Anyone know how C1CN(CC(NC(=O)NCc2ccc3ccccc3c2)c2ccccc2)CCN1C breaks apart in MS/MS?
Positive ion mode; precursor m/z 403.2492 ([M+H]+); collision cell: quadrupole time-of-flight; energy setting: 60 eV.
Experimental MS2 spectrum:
70.0654 <8> <C4H8N+>, 91.0546 <3> <C7H7+>, 97.0764 <3> <C5H9N2+>, 98.0843 <8> <C5H10N2+>, 103.0547 <4> <C8H7+>, 105.0706 <32> <C8H9+>, 111.0925 <2> <C6H11N2+>, 112.0998 <3> <C6H12N2+>, 115.0549 <12> <C9H7+>, 120.0816 <7> <C8H10N+>, 141.0708 <100> <C11H9+>, 160.1129 <11> <C11H14N+>, 203.1542 <4> <C13H19N2+>
Ion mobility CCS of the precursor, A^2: 199.5
